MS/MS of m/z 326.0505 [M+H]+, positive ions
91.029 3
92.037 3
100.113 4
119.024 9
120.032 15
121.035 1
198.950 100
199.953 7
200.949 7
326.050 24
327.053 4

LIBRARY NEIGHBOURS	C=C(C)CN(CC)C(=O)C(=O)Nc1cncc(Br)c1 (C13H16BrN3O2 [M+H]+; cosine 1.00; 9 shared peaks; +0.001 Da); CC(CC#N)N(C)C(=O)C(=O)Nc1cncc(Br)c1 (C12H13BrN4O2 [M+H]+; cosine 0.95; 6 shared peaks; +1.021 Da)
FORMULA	C13H16BrN3O2
GROUPS	amide, pyridine, pyrrolidine, aryl bromide
SMILES	C1CC(C)N(C(=O)C(=O)Nc2cncc(Br)c2)C1C
INSTRUMENT	Bruker timsTOF Pro 2
COLLISION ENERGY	20/40/60 eV combined
CCS	174.1
